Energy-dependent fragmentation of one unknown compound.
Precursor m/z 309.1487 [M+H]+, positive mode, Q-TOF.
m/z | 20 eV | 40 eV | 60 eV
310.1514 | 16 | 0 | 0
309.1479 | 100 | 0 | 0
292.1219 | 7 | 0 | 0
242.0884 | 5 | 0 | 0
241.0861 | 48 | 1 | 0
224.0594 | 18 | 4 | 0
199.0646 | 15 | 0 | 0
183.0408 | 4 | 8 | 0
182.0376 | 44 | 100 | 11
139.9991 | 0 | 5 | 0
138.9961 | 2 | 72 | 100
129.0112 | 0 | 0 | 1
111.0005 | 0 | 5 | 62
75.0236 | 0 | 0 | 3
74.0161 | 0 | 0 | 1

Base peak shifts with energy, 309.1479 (C15H22ClN4O+) first, then 138.9961 (C7H4ClO+) at the top of the ramp.
Write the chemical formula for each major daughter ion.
241.0861 C10H14ClN4O+; 224.0594 C10H11ClN3O+; 182.0376 C9H9ClNO+; 138.9961 C7H4ClO+; 111.0005 C6H4Cl+
What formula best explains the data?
C15H21ClN4O
Output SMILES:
CC(NC(N)=NCCNC(=O)c1ccc(Cl)cc1)C1CC1
